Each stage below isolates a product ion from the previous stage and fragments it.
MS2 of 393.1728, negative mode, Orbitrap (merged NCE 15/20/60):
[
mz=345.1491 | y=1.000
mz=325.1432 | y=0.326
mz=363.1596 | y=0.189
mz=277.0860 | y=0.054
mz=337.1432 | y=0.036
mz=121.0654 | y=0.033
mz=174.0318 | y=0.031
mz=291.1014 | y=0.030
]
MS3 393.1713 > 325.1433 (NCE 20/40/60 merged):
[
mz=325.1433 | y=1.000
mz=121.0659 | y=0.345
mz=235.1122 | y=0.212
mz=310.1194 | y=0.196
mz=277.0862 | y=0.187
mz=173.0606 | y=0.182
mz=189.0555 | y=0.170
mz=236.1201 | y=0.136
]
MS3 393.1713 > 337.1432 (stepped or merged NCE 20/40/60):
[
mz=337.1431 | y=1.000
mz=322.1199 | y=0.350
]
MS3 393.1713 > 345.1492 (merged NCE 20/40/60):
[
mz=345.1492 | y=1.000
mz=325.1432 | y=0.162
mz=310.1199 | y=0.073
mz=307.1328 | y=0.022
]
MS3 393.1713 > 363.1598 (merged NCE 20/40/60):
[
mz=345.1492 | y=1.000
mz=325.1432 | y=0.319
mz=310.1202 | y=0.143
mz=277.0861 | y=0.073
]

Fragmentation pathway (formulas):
C21H26FO6- -(CH5FO2)-> C20H21O4-
C21H26FO6- -(FH5O2)-> C21H21O4-
C21H26FO6- -(CH4O2)-> C20H22FO4-
C21H26FO6- -(CH2O)-> C20H24FO5-
Question: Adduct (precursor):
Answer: [M-H]-
Question: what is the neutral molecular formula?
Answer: C21H27FO6
Question: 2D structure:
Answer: C(O)C(=O)C1(O)C(O)CC2C3CCC4=CC(=O)C=CC4(C)C3(F)C(O)CC21C
Question: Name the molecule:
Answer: triamcinolone
